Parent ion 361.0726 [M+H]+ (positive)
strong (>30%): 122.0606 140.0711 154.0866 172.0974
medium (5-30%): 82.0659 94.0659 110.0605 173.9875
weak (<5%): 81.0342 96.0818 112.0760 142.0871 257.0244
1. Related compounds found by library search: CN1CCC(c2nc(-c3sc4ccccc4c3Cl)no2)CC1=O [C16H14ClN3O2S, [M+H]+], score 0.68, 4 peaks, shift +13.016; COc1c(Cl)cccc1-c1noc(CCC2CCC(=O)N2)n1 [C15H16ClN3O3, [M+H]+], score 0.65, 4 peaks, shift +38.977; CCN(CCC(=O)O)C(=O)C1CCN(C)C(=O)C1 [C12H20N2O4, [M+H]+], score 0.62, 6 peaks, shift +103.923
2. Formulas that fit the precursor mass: C16H13ClF4N2O (+0.2 ppm), C11H21O9PS (+2.6 ppm), C15H18Cl2N2O4 (+2.7 ppm), C19H14F2O3S (+6.0 ppm); 143 CHNOPSFCl formulas within 10 ppm
3. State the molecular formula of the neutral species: C15H18Cl2N2O4
4. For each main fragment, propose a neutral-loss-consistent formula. 172.0974 C8H14NO3+, 154.0866 C8H12NO2+, 140.0711 C7H10NO2+
5. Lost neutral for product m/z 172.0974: C7H5Cl2NO
6. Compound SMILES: COC(=O)C1CC(O)CN(CC(=O)Nc2cc(Cl)ccc2Cl)C1
7. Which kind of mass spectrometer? Bruker timsTOF Pro 2
8. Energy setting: 40 eV
9. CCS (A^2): 185.3
